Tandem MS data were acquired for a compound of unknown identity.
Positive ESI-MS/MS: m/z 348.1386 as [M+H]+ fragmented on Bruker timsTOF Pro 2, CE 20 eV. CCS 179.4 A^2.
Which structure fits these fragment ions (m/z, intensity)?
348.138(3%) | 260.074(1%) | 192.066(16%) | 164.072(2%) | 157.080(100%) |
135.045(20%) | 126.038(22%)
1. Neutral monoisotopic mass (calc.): 347.1304
2. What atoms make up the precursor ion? C17H22N3O3S+
3. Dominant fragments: 192.066 C10H10NO3+; 157.080 C7H13N2S+; 135.045 C8H7O2+; 126.038 C6H8NS+
4. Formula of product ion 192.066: C10H10NO3+
5. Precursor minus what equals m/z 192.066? C7H12N2S
6. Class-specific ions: 135.045 = methylenedioxybenzyl or methoxybenzoyl
7. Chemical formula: C17H21N3O3S
8. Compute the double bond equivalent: 9
9. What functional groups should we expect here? amide; methoxy; benzene ring; thiazole
10. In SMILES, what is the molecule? CCc1nc(CN(C)C(=O)CNC(=O)c2ccc(OC)cc2)cs1
